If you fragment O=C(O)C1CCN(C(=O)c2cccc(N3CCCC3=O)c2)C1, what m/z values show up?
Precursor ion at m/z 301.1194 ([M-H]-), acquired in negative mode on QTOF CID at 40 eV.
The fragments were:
84.046,13% [C4H6NO-]
160.077,100% [C10H10NO-]
185.072,5% [C11H9N2O-]
203.083,20% [C11H11N2O2-]
228.103,5% [C14H14NO2-]
257.131,29% [C15H17N2O2-]
Collision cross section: 173.7
